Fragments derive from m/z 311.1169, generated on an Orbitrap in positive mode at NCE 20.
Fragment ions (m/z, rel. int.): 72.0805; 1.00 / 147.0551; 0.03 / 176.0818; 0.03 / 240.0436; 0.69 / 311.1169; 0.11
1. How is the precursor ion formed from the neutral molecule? [M+H]+
2. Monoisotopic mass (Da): 310.1100
3. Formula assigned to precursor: C13H19N4O3S+
4. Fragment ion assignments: 240.0436 C9H10N3O3S+, 176.0818 C9H10N3O+, 147.0551 C8H7N2O+, 72.0805 C4H10N+
5. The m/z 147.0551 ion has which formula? C8H7N2O+
6. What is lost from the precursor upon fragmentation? C4H9N (pyrrolidine) to 240.0436
7. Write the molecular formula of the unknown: C13H18N4O3S
8. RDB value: 7
9. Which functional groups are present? sulfonamide, pyrrolidine, furan, pyrazole
10. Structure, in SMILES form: C(CNS(=O)(=O)N1CCCC1)n1cc(-c2ccoc2)cn1
